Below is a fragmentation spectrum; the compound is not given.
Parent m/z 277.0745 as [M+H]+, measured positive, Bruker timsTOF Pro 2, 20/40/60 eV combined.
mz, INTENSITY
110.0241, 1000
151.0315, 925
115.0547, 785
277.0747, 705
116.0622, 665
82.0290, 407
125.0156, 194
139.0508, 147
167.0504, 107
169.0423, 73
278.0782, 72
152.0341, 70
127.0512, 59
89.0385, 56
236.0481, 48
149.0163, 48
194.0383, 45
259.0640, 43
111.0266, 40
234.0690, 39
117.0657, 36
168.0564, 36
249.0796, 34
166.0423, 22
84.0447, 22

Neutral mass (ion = [M+H]+): 277.0745 - 1.0073 = 276.0672 Da.
Elemental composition C14H13ClN2O2 (+2.4 ppm, RDBE 9), picked from 46 formulas within 10 ppm.
Peak-by-peak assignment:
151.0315 C9H8Cl+, loss of C5H6N2O2
116.0622 C9H8+, loss of C5H6ClN2O2
115.0547 C9H7+, loss of C5H7ClN2O2
110.0241 C5H4NO2+, loss of C9H10ClN
82.0290 C4H4NO+, loss of C10H10ClNO
Fragment-to-structure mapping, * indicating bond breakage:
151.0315 *C1CC1c1cccc(Cl)c1
116.0622 *c1cccc(C2CC2*)c1
115.0547 *c1cccc(C2CC2*)c1
110.0241 *C(=O)c1cc(C)no1
Identified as Cc1cc(C(=O)NC2CC2c2cccc(Cl)c2)on1 (molecular formula C14H13ClN2O2).
